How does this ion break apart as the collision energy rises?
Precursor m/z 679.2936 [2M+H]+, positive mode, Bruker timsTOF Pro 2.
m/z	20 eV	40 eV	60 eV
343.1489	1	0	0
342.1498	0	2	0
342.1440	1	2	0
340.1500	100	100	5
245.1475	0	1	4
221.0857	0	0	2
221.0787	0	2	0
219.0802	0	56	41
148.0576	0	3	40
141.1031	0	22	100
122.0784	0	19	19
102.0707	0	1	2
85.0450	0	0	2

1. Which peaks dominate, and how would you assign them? 148.0576 C6H8F2NO+; 141.1031 C7H13N2O+; 122.0784 C5H10F2N+
2. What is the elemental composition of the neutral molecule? C13H23F2N3O3S
3. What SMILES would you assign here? CS(=O)(=O)NCC1CCCCN1C(=O)N1CCC(F)(F)CC1
